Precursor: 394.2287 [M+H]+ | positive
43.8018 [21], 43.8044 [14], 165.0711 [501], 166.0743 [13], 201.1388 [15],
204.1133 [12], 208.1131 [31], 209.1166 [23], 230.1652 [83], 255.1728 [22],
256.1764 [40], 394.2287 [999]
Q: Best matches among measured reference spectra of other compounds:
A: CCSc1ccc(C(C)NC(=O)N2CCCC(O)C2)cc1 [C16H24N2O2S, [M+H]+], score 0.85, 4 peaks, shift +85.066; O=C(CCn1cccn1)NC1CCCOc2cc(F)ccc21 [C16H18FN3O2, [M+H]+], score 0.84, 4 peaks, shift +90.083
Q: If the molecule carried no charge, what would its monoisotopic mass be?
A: 393.2216
Q: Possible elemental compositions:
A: C14H26F3N9O (+0.5 ppm), C24H28FN3O (-0.6 ppm), C26H32ClN (-2.3 ppm), C11H27F4N9O2 (-2.4 ppm); 23 CHNOPSFCl formulas within 5 ppm
Q: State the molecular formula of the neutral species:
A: C24H28FN3O
Q: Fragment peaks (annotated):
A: 230.1652 C14H20N3+, 208.1131 C12H15FNO+, 165.0711 C10H10FO+
Q: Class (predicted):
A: Organic oxygen compounds > Organooxygen compounds > Carbonyl compounds
Q: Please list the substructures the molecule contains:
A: ketone; tertiary amine; aniline nitrogen; benzene ring; piperidine; aryl fluoride
Q: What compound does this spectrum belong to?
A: lumateperone
Q: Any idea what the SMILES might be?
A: CN1CCN2c3c(cccc31)C1CN(CCCC(=O)c3ccc(F)cc3)CCC12
Q: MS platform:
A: Orbitrap ID-X
Q: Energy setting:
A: 20% (normalized)
